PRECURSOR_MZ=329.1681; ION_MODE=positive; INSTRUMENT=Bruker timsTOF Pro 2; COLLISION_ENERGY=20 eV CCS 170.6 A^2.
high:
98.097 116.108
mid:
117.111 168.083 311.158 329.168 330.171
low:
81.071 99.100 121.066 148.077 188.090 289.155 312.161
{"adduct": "[M+H]+", "neutral_mass": "328.1598", "fragments": "311.158 C16H21F2N2O2+, 188.090 C9H12F2NO+, 116.108 C6H14NO+, 98.097 C6H12N+, 81.071 C6H9+", "formula": "C16H22F2N2O3", "smiles": "C1CCC(O)C(NC(=O)NCCc2ccccc2OC(F)F)C1"}
